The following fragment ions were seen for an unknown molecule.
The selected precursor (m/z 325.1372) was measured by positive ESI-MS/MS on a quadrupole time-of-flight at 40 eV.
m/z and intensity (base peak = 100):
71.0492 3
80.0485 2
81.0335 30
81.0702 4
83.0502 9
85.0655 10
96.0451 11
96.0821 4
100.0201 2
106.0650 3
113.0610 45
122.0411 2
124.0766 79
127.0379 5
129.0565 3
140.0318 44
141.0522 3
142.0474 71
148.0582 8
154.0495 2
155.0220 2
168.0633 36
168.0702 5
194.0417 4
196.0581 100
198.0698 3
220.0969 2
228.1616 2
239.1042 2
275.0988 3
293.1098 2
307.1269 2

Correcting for [M+H]+, the parent compound comes out at 325.1372 - 1.0073 = 324.1299 Da.
Elemental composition C16H18F2N2O3 (+4.2 ppm, RDBE 8), picked from 50 formulas within 10 ppm.
Product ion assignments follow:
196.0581 C10H8F2NO+, loss of C6H11NO2
168.0633 C9H8F2N+, loss of C7H11NO3
142.0474 C7H6F2N+, loss of C9H13NO3
140.0318 C7H4F2N+, loss of C9H15NO3
113.0610 C6H9O2+, loss of C10H10F2N2O
Substructure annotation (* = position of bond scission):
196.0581 *C1CCN(c2c(F)cccc2F)C1=O
142.0474 *CN(*)c1c(F)cccc1F
140.0318 *CN(*)c1c(F)cccc1F
113.0610 *C(=O)C1(COC)CC1
Formula C16H18F2N2O3 - structure COCC1(C(=O)NC2CCN(c3c(F)cccc3F)C2=O)CC1.
